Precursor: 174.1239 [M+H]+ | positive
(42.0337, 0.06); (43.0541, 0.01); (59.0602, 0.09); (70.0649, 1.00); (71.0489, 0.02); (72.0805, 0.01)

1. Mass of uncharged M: 173.1164
2. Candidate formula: C7H15N3O2
3. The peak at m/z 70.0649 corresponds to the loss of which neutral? C3H8N2O2
4. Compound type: Carboxylic acids and derivatives / Amino acids, peptides, and analogues
5. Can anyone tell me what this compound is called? N5-(1-Iminoethyl)ornithine
6. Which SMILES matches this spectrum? C(N)(CCCN=C(C)N)C(=O)O
7. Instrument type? Orbitrap ID-X
8. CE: NCE 60%
